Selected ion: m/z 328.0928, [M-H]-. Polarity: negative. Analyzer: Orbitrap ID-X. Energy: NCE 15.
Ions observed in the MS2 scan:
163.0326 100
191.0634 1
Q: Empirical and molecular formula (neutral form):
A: C17H16FN3OS
Q: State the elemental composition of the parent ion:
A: C17H15FN3OS-
Q: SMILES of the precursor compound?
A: Cc1cc(C)c(C#N)c(SCCC(=O)Nc2ccc(F)cc2)n1
